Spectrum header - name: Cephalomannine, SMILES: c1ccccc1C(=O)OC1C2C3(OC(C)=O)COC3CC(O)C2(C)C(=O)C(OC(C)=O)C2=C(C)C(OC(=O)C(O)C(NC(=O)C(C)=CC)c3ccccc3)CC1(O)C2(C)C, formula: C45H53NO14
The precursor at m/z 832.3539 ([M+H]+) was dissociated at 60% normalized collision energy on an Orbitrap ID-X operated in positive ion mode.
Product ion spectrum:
30-100%: 55.0541; 83.0490; 91.0541; 95.0490; 105.0334
5-30%: 77.0384; 79.0541; 93.0697; 100.0756; 105.0698; 119.0856; 121.0647; 133.0647; 133.1011; 179.0861; 181.1012
